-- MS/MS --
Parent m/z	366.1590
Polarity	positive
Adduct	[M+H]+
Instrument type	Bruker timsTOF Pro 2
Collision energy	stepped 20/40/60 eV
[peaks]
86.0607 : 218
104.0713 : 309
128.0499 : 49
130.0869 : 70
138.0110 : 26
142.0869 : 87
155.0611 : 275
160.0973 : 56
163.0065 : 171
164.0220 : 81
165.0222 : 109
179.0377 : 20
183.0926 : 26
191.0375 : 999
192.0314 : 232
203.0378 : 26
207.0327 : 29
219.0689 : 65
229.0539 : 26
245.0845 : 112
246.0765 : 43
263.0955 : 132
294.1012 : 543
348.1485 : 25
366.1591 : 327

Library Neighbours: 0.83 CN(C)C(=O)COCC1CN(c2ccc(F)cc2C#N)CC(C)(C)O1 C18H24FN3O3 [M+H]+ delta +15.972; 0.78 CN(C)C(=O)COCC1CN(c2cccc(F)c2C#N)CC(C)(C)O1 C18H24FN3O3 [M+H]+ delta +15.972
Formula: C18H24ClN3O3
Smiles: CN(C)C(=O)COCC1CN(c2c(Cl)cccc2C#N)CC(C)(C)O1
